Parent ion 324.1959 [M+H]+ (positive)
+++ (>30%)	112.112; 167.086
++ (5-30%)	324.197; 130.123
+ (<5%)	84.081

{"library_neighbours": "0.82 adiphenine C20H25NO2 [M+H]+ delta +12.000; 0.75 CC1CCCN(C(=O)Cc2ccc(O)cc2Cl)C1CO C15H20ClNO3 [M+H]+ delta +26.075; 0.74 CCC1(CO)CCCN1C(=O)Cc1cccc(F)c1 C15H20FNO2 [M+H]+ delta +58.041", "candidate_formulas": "C21H25NO2 (+0.3 ppm), C13H29N3O4S (+2.3 ppm), C16H25F4NO (+4.3 ppm); 11 CHNOPSFCl formulas within 5 ppm", "formula": "C21H25NO2", "name": "piperidolate", "smiles": "CCN1CCCC(OC(=O)C(c2ccccc2)c2ccccc2)C1", "instrument": "Orbitrap ID-X", "collision_energy": "NCE 30%"}
